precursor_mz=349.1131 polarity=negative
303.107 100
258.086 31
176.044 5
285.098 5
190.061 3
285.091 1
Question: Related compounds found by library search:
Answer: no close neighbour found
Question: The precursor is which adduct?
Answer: [M+HCOO]-
Question: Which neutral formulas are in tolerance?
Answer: C12H15F3N4O2 (+0.6 ppm), C12H23F3OS2 (+2.2 ppm), C10H21FO9 (-6.8 ppm), C11H23Cl2FN2O2 (+9.3 ppm); 43 CHNOPSFCl formulas within 10 ppm
Question: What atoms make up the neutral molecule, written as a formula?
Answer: C12H15F3N4O2
Question: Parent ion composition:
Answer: C13H16F3N4O4-
Question: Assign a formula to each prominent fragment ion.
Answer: 303.107 C12H14F3N4O2-, 258.086 C11H11F3N3O-, 176.044 C6H5F3N3-
Question: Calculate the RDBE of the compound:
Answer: 6
Question: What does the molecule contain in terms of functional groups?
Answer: amide; alcohol; piperidine; pyrimidine; trifluoromethyl
Question: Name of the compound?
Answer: 3-hydroxy-1-[4-methyl-6-(trifluoromethyl)pyrimidin-2-yl]piperidine-3-carboxamide
Question: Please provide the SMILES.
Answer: Cc1cc(C(F)(F)F)nc(N2CCCC(O)(C(N)=O)C2)n1
Question: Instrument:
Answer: Bruker timsTOF Pro 2
Question: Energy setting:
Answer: stepped 20/40/60 eV
Question: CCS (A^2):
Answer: 176.4
